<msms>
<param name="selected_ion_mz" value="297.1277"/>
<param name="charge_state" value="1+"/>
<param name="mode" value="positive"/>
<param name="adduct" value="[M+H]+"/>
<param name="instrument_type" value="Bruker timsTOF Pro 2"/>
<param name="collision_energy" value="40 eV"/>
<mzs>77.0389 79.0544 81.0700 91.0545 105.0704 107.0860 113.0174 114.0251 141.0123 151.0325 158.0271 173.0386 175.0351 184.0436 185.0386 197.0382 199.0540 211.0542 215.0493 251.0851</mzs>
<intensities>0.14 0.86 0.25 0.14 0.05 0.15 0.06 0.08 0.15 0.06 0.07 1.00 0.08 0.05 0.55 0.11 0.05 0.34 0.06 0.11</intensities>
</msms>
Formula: C14H20N2O3S
Smiles: COC(=O)c1sc(NCC2CC3CCCC3O2)nc1C
